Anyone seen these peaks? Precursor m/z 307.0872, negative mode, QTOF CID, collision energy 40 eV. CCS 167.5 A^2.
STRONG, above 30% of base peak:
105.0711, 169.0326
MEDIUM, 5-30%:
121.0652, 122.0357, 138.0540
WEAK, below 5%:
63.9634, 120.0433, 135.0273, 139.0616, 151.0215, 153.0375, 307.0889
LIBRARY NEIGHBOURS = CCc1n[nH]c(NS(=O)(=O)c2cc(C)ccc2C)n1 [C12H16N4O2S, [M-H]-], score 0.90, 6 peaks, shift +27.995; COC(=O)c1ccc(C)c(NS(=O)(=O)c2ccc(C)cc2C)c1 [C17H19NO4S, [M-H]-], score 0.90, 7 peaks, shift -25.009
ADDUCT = [M-H]-
FORMULA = C13H16N4O3S
PRECURSOR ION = C13H15N4O3S-
GROUPS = amide, sulfonamide, benzene ring, pyrazole
SMILES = Cc1ccc(C)c(S(=O)(=O)Nc2n[nH]c(C)c2C(N)=O)c1
